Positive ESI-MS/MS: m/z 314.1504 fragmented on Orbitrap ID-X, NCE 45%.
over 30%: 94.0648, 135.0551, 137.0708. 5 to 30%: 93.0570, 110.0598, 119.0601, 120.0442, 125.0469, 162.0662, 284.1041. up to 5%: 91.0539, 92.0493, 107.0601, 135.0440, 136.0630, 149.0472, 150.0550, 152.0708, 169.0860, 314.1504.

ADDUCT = [M+H]+
FORMULA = C17H19N3O3
RDBE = 10
SMILES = CCOc1ccc(C=NNC(=O)c2ccc(C)nc2)cc1OC
